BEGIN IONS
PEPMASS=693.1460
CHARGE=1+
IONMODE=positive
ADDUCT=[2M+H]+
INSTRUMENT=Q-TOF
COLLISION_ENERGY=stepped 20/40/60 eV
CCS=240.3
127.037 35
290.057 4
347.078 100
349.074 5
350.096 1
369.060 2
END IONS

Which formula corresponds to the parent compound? C16H12F2N4OS
